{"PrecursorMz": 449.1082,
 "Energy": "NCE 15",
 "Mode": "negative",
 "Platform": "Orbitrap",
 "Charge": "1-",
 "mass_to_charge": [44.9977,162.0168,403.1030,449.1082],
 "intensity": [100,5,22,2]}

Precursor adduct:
[M+HCOO]-
What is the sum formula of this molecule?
C19H15F3N4O3
Assign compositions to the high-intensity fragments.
403.1030 C19H14F3N4O3-; 162.0168 C6H3F3NO-
Which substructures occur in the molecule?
amide, benzene ring, pyridine, pyrimidine, trifluoromethyl
Give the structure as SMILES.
O=C(Cn1cnc2ccccc2c1=O)N1CC(Oc2ccnc(C(F)(F)F)c2)C1
